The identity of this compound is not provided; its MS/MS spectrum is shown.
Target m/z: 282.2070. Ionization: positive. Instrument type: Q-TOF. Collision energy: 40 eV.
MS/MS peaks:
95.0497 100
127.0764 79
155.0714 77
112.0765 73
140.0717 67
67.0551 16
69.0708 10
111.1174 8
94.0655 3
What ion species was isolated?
[M+H]+
What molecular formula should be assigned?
C16H27NO3
So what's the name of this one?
rac-methyl (1R,3S)-3-[(1,4-dimethylcyclohexyl)carbamoyl]cyclopentane-1-carboxylate
Structure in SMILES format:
COC(=O)C1CCC(C(=O)NC2(C)CCC(C)CC2)C1
